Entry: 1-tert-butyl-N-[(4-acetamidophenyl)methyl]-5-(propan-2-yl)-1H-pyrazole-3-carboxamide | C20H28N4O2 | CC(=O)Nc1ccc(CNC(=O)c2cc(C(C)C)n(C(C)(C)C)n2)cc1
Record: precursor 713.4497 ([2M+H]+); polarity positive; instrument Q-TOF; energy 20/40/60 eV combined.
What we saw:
Intense: 148.077 [C9H10NO+], 357.229 [C20H29N4O2+] | Moderate: 106.066 [C7H8N+], 210.162 [C11H20N3O+], 301.167 [C16H21N4O2+] | Faint: 137.071 [C7H9N2O+], 154.098 [C7H12N3O+], 166.098 [C8H12N3O+]
CCS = 266.5
